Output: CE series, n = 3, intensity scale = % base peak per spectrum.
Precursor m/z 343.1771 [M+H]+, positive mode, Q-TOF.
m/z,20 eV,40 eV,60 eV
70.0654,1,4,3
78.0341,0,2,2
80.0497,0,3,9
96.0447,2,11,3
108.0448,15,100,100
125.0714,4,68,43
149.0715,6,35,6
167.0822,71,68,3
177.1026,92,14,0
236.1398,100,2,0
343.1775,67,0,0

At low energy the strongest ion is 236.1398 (C12H18N3O2+), but at high energy 108.0448 (C6H6NO+) outgrows it.
1. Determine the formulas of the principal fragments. 236.1398 C12H18N3O2+, 177.1026 C10H13N2O+, 167.0822 C8H11N2O2+, 149.0715 C8H9N2O+, 125.0714 C6H9N2O+, 108.0448 C6H6NO+, 96.0447 C5H6NO+
2. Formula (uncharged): C18H22N4O3
3. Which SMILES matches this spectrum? CC(=O)NCc1cc(OC2CCN(C(=O)c3[nH]ccc3C)C2)ccn1
